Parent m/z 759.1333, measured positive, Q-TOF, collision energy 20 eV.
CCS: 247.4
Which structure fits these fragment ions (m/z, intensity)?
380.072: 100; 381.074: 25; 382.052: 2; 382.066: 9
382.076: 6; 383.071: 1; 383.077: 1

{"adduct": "[2M+H]+", "neutral_mass": "379.0636", "formula": "C14H16F3N3O2S2", "rdbe": "7"}
